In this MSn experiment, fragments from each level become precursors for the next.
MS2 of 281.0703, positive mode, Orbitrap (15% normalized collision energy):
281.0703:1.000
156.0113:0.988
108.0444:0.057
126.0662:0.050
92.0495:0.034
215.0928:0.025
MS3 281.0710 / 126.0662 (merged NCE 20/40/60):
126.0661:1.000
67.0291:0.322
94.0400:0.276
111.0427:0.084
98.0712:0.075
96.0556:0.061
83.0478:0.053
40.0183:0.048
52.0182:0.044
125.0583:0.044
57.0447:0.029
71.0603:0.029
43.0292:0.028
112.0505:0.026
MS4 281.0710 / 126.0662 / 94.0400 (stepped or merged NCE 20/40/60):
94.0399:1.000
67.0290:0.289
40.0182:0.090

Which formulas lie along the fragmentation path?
C11H13N4O3S+, minus C6H5NO2S gives C5H8N3O+, minus CH4O gives C4H4N3+
What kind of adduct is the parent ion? [M+H]+. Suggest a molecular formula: C11H12N4O3S. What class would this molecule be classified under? Benzenoids > Benzene and substituted derivatives > Benzenesulfonamides. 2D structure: c1cc(N)ccc1S(=O)(=O)Nc1nccnc1OC. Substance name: Sulfalene.
